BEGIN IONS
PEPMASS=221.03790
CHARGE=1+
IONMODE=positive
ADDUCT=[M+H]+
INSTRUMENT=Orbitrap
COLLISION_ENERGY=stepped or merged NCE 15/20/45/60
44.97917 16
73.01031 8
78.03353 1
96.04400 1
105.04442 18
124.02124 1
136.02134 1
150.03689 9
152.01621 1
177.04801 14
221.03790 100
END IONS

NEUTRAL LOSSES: CO2 (carbon dioxide) to 177.04801
FORMULA: C10H8N2O2S
RDBE: 8
SMILES: Cc1nc(-c2cccnc2)sc1C(=O)O
